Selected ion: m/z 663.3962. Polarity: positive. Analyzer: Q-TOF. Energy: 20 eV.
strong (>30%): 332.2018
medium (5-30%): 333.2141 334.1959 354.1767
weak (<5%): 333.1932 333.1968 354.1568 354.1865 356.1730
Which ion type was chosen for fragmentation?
[2M+H]+
Formula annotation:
C15H29N3O3S
Parent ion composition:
C30H59N6O6S2+
